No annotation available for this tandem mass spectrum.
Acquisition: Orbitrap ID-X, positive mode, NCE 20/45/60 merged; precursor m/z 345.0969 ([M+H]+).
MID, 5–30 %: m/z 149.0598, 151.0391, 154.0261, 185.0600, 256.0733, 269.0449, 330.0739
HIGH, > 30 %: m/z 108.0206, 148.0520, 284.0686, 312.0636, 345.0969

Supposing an [M+H]+ ion, M works out to 345.0969 - 1.0073 = 344.0896 Da.
Formula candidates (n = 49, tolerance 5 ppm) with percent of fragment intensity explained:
C18H16O7 +0.1 ppm, 100%
C16H18F2O4S +0.7 ppm, 100%
C9H18F2N6O2S2 -1.3 ppm, 90%
C11H16N6O5S -1.9 ppm, 94%
Candidate C18H16O7 preferred (+0.1 ppm, RDBE 11); candidates such as C16H18F2O4S achieve the same coverage only with more heteroatom kinds.
Annotated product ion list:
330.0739 C17H14O7+, loss of a methyl radical (CH3)
312.0636 C17H12O6+, loss of CH5O
284.0686 C16H12O5+, loss of C2H5O2
269.0449 C15H9O5+, loss of C3H8O2
149.0598 C9H9O2+, loss of C9H8O5
148.0520 C9H8O2+, loss of C9H9O5
108.0206 C6H4O2+, loss of C12H13O5
Fragment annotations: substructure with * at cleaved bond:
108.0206 *Oc1ccc(*)cc1O
Taken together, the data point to Eupatorin (C18H16O7; COc1ccc(-c2cc(=O)c3c(O)c(OC)c(OC)cc3o2)cc1O).
Class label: Phenylpropanoids and polyketides > Flavonoids > O-methylated flavonoids
